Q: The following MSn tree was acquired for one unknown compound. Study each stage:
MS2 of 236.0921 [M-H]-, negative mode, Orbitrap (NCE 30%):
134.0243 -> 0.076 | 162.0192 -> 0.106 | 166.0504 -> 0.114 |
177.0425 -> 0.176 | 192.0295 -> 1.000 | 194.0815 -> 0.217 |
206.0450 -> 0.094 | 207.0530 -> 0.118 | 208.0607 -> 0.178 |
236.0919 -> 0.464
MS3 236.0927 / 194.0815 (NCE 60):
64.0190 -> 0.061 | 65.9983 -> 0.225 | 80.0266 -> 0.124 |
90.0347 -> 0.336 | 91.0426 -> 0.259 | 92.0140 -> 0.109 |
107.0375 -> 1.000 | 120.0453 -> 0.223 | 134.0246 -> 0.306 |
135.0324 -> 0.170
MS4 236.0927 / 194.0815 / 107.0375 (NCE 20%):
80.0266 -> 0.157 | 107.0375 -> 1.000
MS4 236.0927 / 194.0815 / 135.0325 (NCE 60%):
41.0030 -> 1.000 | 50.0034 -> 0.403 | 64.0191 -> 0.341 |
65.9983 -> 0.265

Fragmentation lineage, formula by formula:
C12H14NO4-, minus C2H2O gives C10H12NO3-, minus C3H7O gives C7H5NO2-
What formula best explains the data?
C12H15NO4
Molecule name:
Ethopabate
Structure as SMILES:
C(C)(=O)Nc1ccc(C(=O)OC)c(OCC)c1
